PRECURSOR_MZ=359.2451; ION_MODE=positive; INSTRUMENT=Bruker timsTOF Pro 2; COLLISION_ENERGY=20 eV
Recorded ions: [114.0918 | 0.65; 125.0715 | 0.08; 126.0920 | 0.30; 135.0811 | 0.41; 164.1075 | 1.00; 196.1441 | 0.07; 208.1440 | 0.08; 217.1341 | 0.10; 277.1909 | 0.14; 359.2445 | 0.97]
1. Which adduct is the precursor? [M+H]+
2. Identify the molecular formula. C20H30N4O2
3. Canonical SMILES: CCN1CCOC(CNCc2cc(C)ccc2OC)C1c1nccn1C
